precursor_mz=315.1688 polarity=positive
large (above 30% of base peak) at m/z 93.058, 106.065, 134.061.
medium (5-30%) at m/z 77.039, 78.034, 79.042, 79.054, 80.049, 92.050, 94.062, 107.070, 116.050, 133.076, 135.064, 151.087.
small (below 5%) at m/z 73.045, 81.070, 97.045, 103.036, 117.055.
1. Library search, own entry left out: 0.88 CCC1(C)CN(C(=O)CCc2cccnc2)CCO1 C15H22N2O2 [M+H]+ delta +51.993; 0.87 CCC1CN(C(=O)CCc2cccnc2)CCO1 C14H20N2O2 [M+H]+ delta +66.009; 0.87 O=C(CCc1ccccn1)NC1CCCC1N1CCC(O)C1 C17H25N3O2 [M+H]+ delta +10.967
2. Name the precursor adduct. [M+H]+
3. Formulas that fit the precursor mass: C13H23ClN6O (-2.1 ppm), C16H21F3N2O (+2.9 ppm), C14H18N8O (+3.7 ppm), C18H22N2O3 (-4.8 ppm), C12H28FN2O2PS (+7.0 ppm); 32 CHNOPSFCl formulas within 10 ppm
4. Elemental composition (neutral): C16H21F3N2O
5. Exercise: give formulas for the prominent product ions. 151.087 C8H11N2O+; 134.061 C8H8NO+; 133.076 C8H9N2+; 106.065 C7H8N+; 93.058 C6H7N+; 92.050 C6H6N+; 79.054 C6H7+; 78.034 C5H4N+
6. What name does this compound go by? 3-(pyridin-3-yl)-N-[(1S,2S)-2-(2,2,2-trifluoroethyl)cyclohexyl]propanamide
7. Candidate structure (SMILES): O=C(CCc1cccnc1)NC1CCCCC1CC(F)(F)F
8. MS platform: Bruker timsTOF Pro 2
9. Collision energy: 60 eV
10. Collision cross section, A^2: 170.2
